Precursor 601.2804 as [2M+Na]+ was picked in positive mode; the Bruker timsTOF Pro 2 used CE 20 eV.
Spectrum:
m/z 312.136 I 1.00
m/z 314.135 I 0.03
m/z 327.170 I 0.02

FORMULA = C12H23N3O3S
PRECURSOR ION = C24H46N6NaO6S2+
